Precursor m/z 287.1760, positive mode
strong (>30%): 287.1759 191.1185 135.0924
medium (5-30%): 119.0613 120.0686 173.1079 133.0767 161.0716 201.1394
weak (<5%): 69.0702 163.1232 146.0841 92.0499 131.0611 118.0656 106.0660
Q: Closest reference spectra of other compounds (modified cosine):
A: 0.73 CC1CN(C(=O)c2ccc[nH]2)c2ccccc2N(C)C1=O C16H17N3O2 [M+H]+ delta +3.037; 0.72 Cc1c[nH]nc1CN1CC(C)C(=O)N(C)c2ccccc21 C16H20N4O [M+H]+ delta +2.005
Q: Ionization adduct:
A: [M+H]+
Q: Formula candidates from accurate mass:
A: C12H25F3N2S (-1.2 ppm), C17H22N2O2 (+2.1 ppm), C14H26ClF3 (+4.2 ppm), C12H23ClN6 (+5.1 ppm); 16 CHNOPSFCl formulas within 10 ppm
Q: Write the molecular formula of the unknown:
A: C17H22N2O2
Q: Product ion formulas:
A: 191.1185 C11H15N2O+, 135.0924 C8H11N2+, 119.0613 C7H7N2+
Q: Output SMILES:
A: C1CC1CCC(=O)N1CC(C)C(=O)N(C)c2ccccc21
Q: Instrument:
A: Bruker timsTOF Pro 2
Q: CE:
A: 20/40/60 eV combined
Q: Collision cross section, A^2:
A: 164.8
